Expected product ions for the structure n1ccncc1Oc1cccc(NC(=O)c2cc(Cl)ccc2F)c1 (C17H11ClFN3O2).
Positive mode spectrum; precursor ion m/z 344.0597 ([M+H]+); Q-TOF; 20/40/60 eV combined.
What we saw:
strong (>30%): 344.0604 156.9860 128.9911
medium (5-30%): 326.0496 171.0562 116.0503
Ion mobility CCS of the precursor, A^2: 175.3
